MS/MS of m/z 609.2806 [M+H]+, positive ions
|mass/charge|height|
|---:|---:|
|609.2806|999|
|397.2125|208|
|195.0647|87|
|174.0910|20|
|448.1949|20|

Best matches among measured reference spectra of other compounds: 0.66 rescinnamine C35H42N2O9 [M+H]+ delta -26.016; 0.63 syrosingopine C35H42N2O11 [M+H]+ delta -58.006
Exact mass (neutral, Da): 608.2734
Candidate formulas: C33H40N2O9 (-0.1 ppm), C27H47ClFN4O4PS (+0.8 ppm), C26H36F3N10O2P (+3.4 ppm); 282 CHNOPSFCl formulas within 5 ppm
Neutral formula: C33H40N2O9
Propose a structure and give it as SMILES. COC(=O)C1C2CC3c4[nH]c5cc(OC)ccc5c4CCN3CC2CC(OC(=O)c2cc(OC)c(OC)c(OC)c2)C1OC
Record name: reserpine
Most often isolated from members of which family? Apocynaceae
Instrument: Orbitrap ID-X
Which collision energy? NCE 20%
